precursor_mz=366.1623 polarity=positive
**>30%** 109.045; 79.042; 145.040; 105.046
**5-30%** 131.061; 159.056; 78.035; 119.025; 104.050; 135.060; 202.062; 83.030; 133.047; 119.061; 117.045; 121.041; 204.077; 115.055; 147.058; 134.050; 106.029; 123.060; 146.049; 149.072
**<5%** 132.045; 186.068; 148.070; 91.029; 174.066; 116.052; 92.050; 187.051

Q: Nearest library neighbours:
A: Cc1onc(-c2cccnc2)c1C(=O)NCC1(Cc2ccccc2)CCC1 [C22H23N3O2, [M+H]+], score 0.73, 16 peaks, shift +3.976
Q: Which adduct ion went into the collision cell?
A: [M+H]+
Q: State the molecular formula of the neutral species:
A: C21H20FN3O2
Q: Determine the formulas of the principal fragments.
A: 202.062 C10H8N3O2+; 135.060 C9H8F+; 133.047 C9H6F+; 119.061 C7H7N2+; 109.045 C7H6F+
Q: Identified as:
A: N-({1-[(4-fluorophenyl)methyl]cyclopropyl}methyl)-5-methyl-3-(pyridin-3-yl)-1,2-oxazole-4-carboxamide
Q: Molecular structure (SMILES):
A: C(c1ccc(F)cc1)C1(CNC(=O)c2c(-c3cccnc3)noc2C)CC1
Q: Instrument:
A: Bruker timsTOF Pro 2
Q: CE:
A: 60 eV
Q: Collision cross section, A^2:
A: 181.3
